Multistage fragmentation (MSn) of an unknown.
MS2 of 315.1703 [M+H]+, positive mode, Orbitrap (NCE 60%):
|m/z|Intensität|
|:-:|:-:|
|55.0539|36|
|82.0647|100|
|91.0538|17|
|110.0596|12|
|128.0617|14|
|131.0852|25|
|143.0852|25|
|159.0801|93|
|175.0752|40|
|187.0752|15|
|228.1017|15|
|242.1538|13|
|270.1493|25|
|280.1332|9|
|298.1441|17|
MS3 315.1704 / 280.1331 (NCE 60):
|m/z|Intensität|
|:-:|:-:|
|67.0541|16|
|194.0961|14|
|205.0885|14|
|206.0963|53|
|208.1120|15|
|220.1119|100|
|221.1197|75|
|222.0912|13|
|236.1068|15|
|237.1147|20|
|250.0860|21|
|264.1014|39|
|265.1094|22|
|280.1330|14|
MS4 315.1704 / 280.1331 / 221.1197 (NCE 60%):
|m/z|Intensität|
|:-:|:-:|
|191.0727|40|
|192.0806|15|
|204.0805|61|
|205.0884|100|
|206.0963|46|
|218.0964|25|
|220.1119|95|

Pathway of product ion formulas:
C18H23N2O3+, minus H5NO gives C18H18NO2+, minus C2H3O2 gives C16H15N+
1. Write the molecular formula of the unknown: C18H22N2O3
2. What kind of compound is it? Coumarins and derivatives
3. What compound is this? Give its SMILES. Cc1ccc2c(CN3CCC(C(N)=O)CC3)cc(=O)oc2c1C
